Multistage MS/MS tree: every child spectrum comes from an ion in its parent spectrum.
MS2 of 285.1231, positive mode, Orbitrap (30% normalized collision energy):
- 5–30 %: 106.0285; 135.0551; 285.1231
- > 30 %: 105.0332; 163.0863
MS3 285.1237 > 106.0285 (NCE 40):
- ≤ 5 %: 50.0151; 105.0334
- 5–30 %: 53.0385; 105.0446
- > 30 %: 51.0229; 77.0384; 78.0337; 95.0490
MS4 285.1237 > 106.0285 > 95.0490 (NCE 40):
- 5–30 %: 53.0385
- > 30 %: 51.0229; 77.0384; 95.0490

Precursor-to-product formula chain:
C16H17N2O3+ -(C10H13NO2)-> C6H4NO+
Adduct: [M+H]+
Formula: C16H16N2O3
Smiles: O=C(NCCCOC(=O)c1ccccc1)c1ccncc1
